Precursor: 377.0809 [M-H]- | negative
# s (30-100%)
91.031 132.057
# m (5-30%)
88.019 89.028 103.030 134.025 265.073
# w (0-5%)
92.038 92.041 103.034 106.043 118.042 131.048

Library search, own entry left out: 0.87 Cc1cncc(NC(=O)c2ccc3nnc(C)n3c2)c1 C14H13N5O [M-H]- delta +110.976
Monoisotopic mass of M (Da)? 378.0884
Formulas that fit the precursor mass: C20H15ClN4O2 (-0.5 ppm), C26H15FS (+0.9 ppm), C14H16F2N2O8 (+1.9 ppm); 160 CHNOPSFCl formulas within 10 ppm
What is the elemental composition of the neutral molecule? C20H15ClN4O2
What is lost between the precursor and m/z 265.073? C6H5Cl
Give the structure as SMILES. Cc1nnc2ccc(C(=O)Nc3ccc(Oc4ccccc4Cl)cc3)cn12
MS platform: Bruker timsTOF Pro 2
Which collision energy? 60 eV
Collision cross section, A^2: 200.4
